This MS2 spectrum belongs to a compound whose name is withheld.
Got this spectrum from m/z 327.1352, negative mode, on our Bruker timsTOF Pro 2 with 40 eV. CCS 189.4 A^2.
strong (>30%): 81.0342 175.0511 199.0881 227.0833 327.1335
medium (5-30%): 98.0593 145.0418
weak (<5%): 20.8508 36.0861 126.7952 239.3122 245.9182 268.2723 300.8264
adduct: [M-H]-
formula: C18H20N2O4
groups: amide; alcohol; benzene ring; piperidine; furan
smiles: Cc1ccoc1C(=O)Nc1cccc(C(=O)N2CCCC(O)C2)c1
